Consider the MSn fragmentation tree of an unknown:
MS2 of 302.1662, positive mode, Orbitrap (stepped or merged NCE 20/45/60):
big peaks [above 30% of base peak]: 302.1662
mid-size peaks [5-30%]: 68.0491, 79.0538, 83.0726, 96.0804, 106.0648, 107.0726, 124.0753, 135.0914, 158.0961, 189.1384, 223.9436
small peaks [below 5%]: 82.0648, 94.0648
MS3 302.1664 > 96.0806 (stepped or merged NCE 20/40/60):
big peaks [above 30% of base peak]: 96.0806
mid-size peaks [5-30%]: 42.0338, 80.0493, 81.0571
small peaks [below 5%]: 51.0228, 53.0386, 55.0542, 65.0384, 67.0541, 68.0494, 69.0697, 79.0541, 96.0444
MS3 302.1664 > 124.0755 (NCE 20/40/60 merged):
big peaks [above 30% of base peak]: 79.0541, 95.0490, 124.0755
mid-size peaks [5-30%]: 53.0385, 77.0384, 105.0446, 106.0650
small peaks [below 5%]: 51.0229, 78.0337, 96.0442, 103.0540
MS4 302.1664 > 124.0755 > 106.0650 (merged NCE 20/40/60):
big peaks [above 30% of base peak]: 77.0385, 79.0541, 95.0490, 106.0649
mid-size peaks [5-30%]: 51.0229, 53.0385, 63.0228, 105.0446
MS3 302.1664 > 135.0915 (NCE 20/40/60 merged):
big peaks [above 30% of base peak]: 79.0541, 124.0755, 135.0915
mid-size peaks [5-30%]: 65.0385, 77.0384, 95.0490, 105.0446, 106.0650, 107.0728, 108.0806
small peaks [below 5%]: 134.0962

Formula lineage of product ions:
C17H21FN3O+ -(C11H11FN2O)-> C6H10N+
C17H21FN3O+ -(C9H10FNO)-> C8H11N2+
{"adduct": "[M+H]+", "formula": "C17H20FN3O", "smiles": "Cc1cccc(CN2CCC(COc3ccc(F)cn3)C2)n1", "name": "2-[(3-{[(5-fluoropyridin-2-yl)oxy]methyl}pyrrolidin-1-yl)methyl]-6-methylpyridine"}
